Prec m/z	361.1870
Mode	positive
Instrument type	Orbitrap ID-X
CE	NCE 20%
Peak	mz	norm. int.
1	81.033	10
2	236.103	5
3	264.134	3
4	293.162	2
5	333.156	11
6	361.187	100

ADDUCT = [M+H]+
NEUTRAL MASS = 360.1798
FORMULA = C18H24N4O4
GROUPS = amide; piperidine; furan; pyrimidine
SMILES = C(=O)(NCc1ccco1)C1CCCN(c2cc(=O)n(C)c(=O)n2CC)C1
NAME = 1-(3-ETHYL-1-METHYL-2,6-DIOXO-1,2,3,6-TETRAHYDROPYRIMIDIN-4-YL)-N-[(FURAN-2-YL)METHYL]PIPERIDINE-3-CARBOXAMIDE
